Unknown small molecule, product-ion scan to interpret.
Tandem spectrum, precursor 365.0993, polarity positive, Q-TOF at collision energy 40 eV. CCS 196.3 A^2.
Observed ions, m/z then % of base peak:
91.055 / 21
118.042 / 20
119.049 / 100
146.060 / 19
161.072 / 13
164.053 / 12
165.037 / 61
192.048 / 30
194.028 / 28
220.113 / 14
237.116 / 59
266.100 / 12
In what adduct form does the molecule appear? [M+H]+. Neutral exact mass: 364.0915. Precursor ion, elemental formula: C17H21N2O3S2+. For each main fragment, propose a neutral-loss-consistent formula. 237.116 C16H15NO+; 194.028 C9H8NO2S+; 165.037 C9H9OS+; 119.049 C8H7O+; 91.055 C7H7+. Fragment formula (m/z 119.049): C8H7O+. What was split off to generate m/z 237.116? CH6NO2S2. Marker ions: 91.055 = benzyl/tropylium. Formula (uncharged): C17H20N2O3S2. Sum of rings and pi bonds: 9. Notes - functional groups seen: amide, sulfonamide, thioether, benzene ring. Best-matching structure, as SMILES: c1cc(C(=O)Nc2cc(S(N)(=O)=O)cc(C)c2C)ccc1CSC. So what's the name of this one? N-(2,3-dimethyl-5-sulfamoylphenyl)-4-[(methylsulfanyl)methyl]benzamide.
